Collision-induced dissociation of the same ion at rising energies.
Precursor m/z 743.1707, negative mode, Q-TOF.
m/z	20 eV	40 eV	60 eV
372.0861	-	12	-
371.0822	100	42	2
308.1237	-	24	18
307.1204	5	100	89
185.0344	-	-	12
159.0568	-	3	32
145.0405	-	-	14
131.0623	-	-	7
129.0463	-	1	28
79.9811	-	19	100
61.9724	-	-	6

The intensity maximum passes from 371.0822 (C17H15N4O4S-) at low energy to 79.9811 (H2NO2S-) at high energy.
Which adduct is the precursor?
[2M-H]-
Which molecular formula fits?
C17H16N4O4S
Chemical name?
2-(4-oxo-1,4-dihydrocinnolin-1-yl)-N-[4-(sulfamoylmethyl)phenyl]acetamide
Output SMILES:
NS(=O)(=O)Cc1ccc(NC(=O)Cn2ncc(=O)c3ccccc32)cc1
